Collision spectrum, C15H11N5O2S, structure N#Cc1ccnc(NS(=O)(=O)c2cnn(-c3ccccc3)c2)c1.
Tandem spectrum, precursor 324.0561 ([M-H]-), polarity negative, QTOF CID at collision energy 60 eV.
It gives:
	89.0150(20) [C5HN2-]
	91.0300(5) [C5H3N2-]
	92.0516(34)
	116.0260(100) [C6H2N3-]
	118.0416(8) [C6H4N3-]
	129.0321(4)
	141.0462(82) [C9H5N2-]
	143.0614(8) [C9H7N2-]
Collision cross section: 175.6
